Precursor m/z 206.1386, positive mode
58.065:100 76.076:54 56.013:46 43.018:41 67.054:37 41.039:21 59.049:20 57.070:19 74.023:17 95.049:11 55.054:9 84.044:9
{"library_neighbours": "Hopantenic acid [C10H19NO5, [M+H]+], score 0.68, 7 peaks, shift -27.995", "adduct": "[M+H]+", "neutral_mass": "205.1314", "formula": "C9H19NO4", "precursor_ion": "C9H20NO4+", "class": "Fatty amides", "smiles": "CC(C)(CO)C(O)C(=O)NCCCO", "instrument": "Orbitrap ID-X", "collision_energy": "NCE 60%"}
